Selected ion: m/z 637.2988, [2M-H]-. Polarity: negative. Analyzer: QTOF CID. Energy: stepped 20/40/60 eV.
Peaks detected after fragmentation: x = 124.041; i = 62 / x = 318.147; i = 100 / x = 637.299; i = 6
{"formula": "C16H21N3O4", "fragments": "318.147 C16H20N3O4-, 124.041 C6H6NO2-", "smiles": "Cc1cc(O)cc(=O)n1CCC(=O)N1CCCC2C(=O)NCC21"}
